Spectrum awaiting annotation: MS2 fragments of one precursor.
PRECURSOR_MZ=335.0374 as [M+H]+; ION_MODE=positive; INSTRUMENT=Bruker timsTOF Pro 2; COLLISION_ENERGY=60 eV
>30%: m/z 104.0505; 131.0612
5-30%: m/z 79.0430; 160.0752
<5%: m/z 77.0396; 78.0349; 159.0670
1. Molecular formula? C14H11ClN4O2S
2. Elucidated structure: O=S(=O)(Nc1cc(-c2ccncc2)n[nH]1)c1ccccc1Cl
